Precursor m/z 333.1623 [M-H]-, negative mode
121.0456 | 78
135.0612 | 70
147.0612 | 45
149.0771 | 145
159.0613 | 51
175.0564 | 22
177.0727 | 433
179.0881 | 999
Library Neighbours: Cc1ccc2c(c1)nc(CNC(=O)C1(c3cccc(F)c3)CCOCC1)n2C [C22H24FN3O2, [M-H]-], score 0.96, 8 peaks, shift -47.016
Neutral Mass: 334.1693
Candidate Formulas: C18H23FN2O3 (+0.9 ppm), C15H28Cl2N4 (+1.4 ppm), C21H22N2O2 (+4.3 ppm), C26H22 (-7.7 ppm); 38 CHNOPSFCl formulas within 10 ppm
Formula: C18H23FN2O3
Smiles: CN1CC(C(=O)NCC2(c3cccc(F)c3)CCOCC2)CC1=O
Instrument: Bruker timsTOF Pro 2
Collision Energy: 40 eV
Ccs: 182.0
